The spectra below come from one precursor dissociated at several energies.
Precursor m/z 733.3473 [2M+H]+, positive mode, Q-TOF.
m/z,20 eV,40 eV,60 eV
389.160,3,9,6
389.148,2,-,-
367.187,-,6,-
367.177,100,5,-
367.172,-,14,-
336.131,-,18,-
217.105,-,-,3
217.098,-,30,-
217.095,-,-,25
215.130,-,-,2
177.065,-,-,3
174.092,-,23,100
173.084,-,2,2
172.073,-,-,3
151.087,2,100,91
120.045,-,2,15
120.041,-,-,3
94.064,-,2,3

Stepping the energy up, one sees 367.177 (C20H23N4O3+) lose its lead to 174.092 (C11H12NO+).
formula: C20H22N4O3
smiles: CNC(=O)c1ccc(NC(=O)NCCc2c[nH]c3ccc(OC)cc23)cc1
